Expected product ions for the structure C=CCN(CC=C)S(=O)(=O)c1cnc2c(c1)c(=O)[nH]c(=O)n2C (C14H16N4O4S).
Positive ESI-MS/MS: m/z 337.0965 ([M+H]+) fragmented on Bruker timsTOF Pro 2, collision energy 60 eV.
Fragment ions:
m/e = 177.054,162.031,159.043,135.055,134.048,133.039,122.049,108.045,107.061,106.053,105.046,95.060,95.037,93.046,80.050,78.034,77.041,68.049,67.042,66.034
Abundance = 999,76,70,765,664,70,112,690,184,484,186,377,70,151,750,325,90,66,73,84
label = -,C7H4N3O2+,-,-,-,-,-,-,-,-,-,-,-,-,-,-,-,C4H6N+,C4H5N+,C4H4N+
